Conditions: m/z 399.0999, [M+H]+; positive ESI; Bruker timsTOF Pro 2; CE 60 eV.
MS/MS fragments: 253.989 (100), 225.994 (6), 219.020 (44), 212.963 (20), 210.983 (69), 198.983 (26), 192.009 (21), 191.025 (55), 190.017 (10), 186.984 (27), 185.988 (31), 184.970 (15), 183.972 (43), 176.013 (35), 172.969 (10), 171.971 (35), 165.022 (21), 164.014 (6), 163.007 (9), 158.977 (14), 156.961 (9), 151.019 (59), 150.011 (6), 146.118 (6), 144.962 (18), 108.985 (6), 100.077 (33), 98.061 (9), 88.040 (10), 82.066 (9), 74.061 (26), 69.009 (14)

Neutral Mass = 398.0912
Fragments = 253.989 C10H6Cl2N3O+, 210.983 C9H5Cl2N2+, 190.017 C9H5ClN3+, 144.962 C6H3Cl2+, 100.077 C5H10NO+, 88.040 C3H6NO2+, 74.061 C3H8NO+, 69.009 C2HN2O+
Diagnostic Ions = 100.077 = methylene-morpholinium
Formula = C17H20Cl2N4O3
Groups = urea; benzene ring; morpholine; pyrazole; aryl chloride
Smiles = CCOCC1CN(C(=O)Nc2ccn(-c3ccc(Cl)cc3Cl)n2)CCO1
